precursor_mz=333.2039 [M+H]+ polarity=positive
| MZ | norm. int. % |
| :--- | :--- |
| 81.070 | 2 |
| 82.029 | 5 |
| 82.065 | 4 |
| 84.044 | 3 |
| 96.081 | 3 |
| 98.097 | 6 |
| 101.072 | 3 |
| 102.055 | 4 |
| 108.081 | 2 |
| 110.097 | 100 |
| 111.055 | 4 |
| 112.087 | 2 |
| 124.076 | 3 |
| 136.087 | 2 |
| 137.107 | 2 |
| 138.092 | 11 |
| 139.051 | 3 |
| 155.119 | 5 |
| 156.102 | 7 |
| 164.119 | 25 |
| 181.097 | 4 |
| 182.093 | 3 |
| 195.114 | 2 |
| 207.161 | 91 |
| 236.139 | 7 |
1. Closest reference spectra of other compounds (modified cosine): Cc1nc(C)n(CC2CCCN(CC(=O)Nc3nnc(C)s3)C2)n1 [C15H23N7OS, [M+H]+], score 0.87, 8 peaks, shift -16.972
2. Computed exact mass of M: 332.1961
3. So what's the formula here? C16H24N6O2
4. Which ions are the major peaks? 236.139 C12H18N3O2+; 207.161 C11H19N4+; 164.119 C9H14N3+; 138.092 C8H12NO+; 110.097 C7H12N+
5. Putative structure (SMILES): Cc1cc(NC(=O)CN2CCCC(Cn3nc(C)nc3C)C2)on1
6. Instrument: Bruker timsTOF Pro 2
7. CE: 40 eV
8. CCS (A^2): 172.0
